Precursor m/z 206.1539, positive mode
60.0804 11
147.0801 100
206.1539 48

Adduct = [M+H]+
Candidate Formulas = C13H19NO (-0.2 ppm)
Formula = C13H19NO
Precursor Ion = C13H20NO+
Fragments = 147.0801 C10H11O+; 60.0804 C3H10N+
Smiles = CCCNC1CCc2c(O)cccc2C1
Instrument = Orbitrap ID-X
Collision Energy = NCE 20
